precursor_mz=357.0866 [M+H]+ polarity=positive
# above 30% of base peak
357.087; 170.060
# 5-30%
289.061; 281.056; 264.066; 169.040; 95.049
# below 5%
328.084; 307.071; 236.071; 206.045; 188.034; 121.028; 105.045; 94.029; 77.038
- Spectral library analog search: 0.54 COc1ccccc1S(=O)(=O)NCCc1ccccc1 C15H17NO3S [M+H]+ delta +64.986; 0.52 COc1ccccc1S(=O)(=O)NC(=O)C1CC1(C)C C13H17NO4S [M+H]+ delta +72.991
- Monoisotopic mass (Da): 356.0797
- Formulas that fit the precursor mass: C12H22FN2O3PS2 (-0.1 ppm), C21H12N2O4 (-1.1 ppm), C14H17F4O4P (-2.1 ppm), C10H17FN4O7S (-2.5 ppm), C11H13ClF4N6O (+5.0 ppm); 66 CHNOPSFCl formulas within 5 ppm
- What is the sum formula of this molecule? C21H12N2O4
- For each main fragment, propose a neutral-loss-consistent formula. 289.061 C17H9N2O3+; 281.056 C15H9N2O4+; 169.040 C10H5N2O+
- Substructures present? benzene ring; furan; pyrimidine
- Predicted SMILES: c1ccoc1-c1nc2oc3ccccc3c(=O)c2c(=O)n1-c1ccccc1
- Which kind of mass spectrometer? Orbitrap ID-X
- Energy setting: NCE 20/60 merged
